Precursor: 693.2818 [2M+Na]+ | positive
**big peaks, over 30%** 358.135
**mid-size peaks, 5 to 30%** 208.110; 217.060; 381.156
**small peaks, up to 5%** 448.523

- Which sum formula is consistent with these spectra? C14H20F3N3O3
- Tentative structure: COCC1CC(OC)CN1C(=O)c1cn(CC(F)(F)F)nc1C
- Best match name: 4-[(2S,4R)-4-methoxy-2-(methoxymethyl)pyrrolidine-1-carbonyl]-3-methyl-1-(2,2,2-trifluoroethyl)-1H-pyrazole
- MS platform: Bruker timsTOF Pro 2
- Which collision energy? 60 eV
- CCS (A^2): 253.4
